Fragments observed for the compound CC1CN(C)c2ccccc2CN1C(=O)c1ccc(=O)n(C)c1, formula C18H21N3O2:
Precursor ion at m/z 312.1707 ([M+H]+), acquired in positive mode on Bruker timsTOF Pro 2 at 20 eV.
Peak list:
| M/Z | RelativeIntensity [%] |
| ---: | ---: |
| 136.040 | 33 |
| 138.056 | 4 |
| 145.102 | 3 |
| 153.066 | 2 |
| 160.113 | 24 |
| 175.123 | 6 |
| 176.130 | 4 |
| 193.098 | 32 |
| 203.118 | 2 |
| 312.171 | 100 |
